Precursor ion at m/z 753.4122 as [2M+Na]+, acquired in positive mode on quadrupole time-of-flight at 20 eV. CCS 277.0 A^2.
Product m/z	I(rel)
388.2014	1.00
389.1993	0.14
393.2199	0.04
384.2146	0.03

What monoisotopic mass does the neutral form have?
365.2103
From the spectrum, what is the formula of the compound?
C22H27N3O2
